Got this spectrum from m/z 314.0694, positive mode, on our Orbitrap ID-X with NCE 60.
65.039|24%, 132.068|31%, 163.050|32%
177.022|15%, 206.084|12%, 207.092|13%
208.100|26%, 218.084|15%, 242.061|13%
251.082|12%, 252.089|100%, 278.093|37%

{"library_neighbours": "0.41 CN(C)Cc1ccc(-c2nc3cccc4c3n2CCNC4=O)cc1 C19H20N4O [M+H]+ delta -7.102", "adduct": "[M+H]+", "formula": "C16H12ClN3O2", "fragments": "278.093 C16H12N3O2+; 218.084 C15H10N2+; 177.022 C9H6ClN2+", "smiles": "Nc1c(-c2ccc(Cl)cc2)cnn1-c1ccc(C(=O)O)cc1", "name": "4-[5-amino-4-(4-chlorophenyl)-1H-pyrazol-1-yl]benzoic acid"}
